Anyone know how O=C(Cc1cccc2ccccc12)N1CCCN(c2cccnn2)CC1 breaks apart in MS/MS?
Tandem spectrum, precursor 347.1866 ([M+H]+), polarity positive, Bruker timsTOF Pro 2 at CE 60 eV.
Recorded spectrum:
peak_mz = [80.050, 81.045, 95.061, 96.056, 108.056, 115.055, 122.072, 124.087, 134.072, 136.088, 141.070, 162.103]
y = [2.2, 4.8, 4.0, 3.8, 29.9, 21.6, 14.1, 2.8, 6.6, 29.5, 100.0, 4.9]
label = ["C5H6N+", "C4H5N2+", "C5H7N2+", "C4H6N3+", "C5H6N3+", "", "C6H8N3+", "C6H10N3+", "C7H8N3+", "C7H10N3+", "C11H9+", "C9H12N3+"]
CCS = 168.8
